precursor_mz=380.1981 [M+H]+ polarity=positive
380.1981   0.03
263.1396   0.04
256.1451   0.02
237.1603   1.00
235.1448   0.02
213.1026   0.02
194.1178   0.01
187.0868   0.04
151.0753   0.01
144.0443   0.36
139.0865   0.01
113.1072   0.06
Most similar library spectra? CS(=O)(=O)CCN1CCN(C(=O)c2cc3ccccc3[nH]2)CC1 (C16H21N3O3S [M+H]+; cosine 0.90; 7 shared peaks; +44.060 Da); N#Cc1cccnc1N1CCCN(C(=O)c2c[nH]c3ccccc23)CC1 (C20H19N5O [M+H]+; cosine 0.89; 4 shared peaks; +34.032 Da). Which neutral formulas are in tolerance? C15H25N9OS (+1.4 ppm), C12H26FN9O2S (-1.6 ppm), C12H23F6N7 (-2.9 ppm), C22H25N3O3 (+3.2 ppm); 31 CHNOPSFCl formulas within 5 ppm. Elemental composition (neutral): C22H25N3O3. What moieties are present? amide, methoxy, tertiary amine, benzene ring, indole, piperazine. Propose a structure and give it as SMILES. COc1ccc(OCCN2CCN(C(=O)c3cc4ccccc4[nH]3)CC2)cc1. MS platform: Orbitrap ID-X. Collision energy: NCE 30%.
